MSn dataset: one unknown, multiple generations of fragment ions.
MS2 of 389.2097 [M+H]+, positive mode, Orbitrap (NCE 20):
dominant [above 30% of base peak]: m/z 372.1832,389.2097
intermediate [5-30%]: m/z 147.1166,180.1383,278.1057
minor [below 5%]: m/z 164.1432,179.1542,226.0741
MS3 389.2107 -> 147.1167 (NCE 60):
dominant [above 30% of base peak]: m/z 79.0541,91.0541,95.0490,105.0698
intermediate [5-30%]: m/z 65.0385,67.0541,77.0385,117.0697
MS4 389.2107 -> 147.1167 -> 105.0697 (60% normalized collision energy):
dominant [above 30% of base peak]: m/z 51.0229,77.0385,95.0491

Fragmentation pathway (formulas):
C21H30ClN4O+ -(C10H15ClN4O)-> C11H15+ -(C3H6)-> C8H9+
Write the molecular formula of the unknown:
C21H29ClN4O
Which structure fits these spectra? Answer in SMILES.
O=C(c1ccc(Cl)c(N2CCCC2)n1)N1CCCCC12CC1CCC(C2)N1
What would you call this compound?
1'-[5-chloro-6-(pyrrolidin-1-yl)pyridine-2-carbonyl]-8-azaspiro[bicyclo[3.2.1]octane-3,2'-piperidine]
